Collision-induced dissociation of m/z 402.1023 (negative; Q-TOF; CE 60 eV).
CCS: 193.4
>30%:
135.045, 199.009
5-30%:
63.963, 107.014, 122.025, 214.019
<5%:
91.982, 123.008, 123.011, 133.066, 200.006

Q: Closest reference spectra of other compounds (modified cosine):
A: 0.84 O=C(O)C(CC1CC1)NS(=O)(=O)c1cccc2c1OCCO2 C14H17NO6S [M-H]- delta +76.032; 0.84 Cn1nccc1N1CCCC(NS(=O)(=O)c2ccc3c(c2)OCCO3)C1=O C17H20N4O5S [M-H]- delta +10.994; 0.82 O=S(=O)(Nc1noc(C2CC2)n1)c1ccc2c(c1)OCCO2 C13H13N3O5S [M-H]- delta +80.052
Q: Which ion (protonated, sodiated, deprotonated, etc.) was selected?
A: [M-H]-
Q: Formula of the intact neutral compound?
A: C20H21NO6S
Q: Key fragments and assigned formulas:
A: 214.019 C8H8NO4S-; 135.045 C8H7O2-; 107.014 C6H3O2-
Q: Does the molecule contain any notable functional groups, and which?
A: carboxylic acid, sulfonamide, benzene ring, piperidine
Q: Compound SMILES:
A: O=C(O)C1(c2ccccc2)CCN(S(=O)(=O)c2ccc3c(c2)OCCO3)CC1
Q: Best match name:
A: 1-(2,3-dihydro-1,4-benzodioxine-6-sulfonyl)-4-phenylpiperidine-4-carboxylic acid
